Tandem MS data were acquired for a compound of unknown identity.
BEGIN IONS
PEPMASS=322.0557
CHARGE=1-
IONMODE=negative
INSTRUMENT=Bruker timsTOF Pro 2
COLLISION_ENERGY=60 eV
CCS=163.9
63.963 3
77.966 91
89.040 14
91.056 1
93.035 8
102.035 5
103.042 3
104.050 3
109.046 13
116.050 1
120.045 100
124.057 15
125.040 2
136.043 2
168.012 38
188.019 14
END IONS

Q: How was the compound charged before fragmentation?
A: [M-H]-
Q: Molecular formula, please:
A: C15H14FNO4S
Q: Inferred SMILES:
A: Cc1cccc(F)c1S(=O)(=O)NCc1cccc(C(=O)O)c1
